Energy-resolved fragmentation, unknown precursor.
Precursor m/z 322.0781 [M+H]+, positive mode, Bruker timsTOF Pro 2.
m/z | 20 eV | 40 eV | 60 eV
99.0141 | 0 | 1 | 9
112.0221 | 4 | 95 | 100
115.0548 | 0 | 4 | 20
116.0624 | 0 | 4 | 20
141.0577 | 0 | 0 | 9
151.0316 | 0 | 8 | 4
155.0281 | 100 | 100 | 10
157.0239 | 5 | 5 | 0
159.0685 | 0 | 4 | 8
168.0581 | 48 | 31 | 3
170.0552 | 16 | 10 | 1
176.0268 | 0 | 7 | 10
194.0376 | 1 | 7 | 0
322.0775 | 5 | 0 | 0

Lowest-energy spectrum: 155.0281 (C6H7N2OS+) on top. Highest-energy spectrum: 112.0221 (C5H6NS+) on top.
{"fragments": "168.0581 C9H11ClN+, 155.0281 C6H7N2OS+, 116.0624 C9H8+, 115.0548 C9H7+, 112.0221 C5H6NS+", "formula": "C15H16ClN3OS", "smiles": "O=C(NCCc1nccs1)N1CCc2c(Cl)cccc2C1"}
